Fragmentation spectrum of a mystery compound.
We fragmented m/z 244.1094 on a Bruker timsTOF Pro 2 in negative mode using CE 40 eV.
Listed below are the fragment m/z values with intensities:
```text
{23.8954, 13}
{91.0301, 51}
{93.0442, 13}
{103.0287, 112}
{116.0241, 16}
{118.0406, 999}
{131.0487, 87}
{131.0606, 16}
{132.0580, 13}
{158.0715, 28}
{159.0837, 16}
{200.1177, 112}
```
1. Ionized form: [M-H]-
2. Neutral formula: C13H15N3O2
3. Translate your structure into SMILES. CC1CC(C(=O)O)CN(c2cnccc2C#N)C1
